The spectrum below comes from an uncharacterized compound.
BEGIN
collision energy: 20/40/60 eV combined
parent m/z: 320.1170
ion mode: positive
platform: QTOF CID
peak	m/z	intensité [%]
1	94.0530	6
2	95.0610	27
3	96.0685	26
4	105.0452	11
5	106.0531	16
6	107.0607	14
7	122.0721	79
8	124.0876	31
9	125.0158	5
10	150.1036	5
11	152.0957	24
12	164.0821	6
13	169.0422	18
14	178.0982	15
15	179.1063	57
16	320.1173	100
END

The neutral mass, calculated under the [M+H]+ assumption, is 320.1170 - 1.0073 = 319.1097 Da.
Of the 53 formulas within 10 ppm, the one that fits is C16H18ClN3O2 (+3.0 ppm, RDBE 9).
Breaking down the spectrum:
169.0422 C9H10ClO+, loss of C7H9N3O
124.0876 C6H10N3+, loss of C10H9ClO2
122.0721 C6H8N3+, loss of C10H11ClO2
96.0685 C5H8N2+, loss of C11H11ClNO2
95.0610 C5H7N2+, loss of C11H12ClNO2
Each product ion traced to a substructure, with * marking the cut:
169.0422 *C(C)Oc1ccc(Cl)cc1C
124.0876 *N1CCc2[nH]ncc2C1
122.0721 *N1CCc2[nH]ncc2C1
Compound: Cc1cc(Cl)ccc1OC(C)C(=O)N1CCc2[nH]ncc2C1; Formula: C16H18ClN3O2
